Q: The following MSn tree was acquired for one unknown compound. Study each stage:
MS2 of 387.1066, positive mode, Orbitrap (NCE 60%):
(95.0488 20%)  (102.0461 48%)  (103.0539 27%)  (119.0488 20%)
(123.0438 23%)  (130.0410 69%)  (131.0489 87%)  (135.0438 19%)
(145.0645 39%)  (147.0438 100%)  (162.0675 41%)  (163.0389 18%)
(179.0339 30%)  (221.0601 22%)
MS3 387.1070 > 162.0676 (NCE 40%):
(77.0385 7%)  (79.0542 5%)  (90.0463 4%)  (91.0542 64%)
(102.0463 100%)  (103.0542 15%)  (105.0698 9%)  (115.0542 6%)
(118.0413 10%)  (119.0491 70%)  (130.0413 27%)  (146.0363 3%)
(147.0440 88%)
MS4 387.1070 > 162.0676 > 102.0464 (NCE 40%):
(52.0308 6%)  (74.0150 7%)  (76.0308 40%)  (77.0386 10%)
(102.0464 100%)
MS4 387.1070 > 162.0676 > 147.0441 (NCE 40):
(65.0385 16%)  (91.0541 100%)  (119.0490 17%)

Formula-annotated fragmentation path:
C20H19O8+ -(C10H9O6)-> C10H10O2+ -(C2H4O2)-> C8H6+
C20H19O8+ -(C10H9O6)-> C10H10O2+ -(CH3)-> C9H7O2+
{"adduct": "[M+H]+", "formula": "C20H18O8", "class": "Lignans, neolignans and related compounds / Coumarinolignans", "name": "Cleomiscosin A", "smiles": "OCC1Oc2c(c(OC)cc3ccc(=O)oc23)OC1c1ccc(O)c(OC)c1"}
